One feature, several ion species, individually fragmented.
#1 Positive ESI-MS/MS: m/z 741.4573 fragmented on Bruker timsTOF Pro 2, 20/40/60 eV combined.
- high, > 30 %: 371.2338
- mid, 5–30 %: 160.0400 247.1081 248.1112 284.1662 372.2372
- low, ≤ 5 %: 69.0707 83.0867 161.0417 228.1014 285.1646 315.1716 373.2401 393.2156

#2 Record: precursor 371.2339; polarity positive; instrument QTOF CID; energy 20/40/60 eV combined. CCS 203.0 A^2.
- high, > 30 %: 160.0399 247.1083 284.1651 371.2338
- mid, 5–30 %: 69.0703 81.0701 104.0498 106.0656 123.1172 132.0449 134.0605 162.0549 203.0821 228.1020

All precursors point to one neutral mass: 370.2250 from 741.4573 as [2M+H]+; 370.2266 from 371.2339 as [M+H]+.
Question: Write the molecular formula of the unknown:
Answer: C22H30N2O3
Question: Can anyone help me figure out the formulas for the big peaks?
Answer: from the [M+H]+ precursor, 284.1651 C18H22NO2+, 247.1083 C13H15N2O3+, 160.0399 C9H6NO2+, 104.0498 C7H6N+, 69.0703 C5H9+
Question: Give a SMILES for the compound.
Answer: CC(C)=CC1C(C(=O)Nc2cccc(C(=O)N3CCOCC3)c2C)C1(C)C
